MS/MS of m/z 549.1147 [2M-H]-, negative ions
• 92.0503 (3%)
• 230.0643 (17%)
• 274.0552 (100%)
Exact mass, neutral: 275.0616. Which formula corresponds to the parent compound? C14H13NO3S. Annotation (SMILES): CC(C(=O)Nc1cccc(C(=O)O)c1)c1ccsc1. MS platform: Bruker timsTOF Pro 2. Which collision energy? 20/40/60 eV combined. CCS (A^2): 233.6.
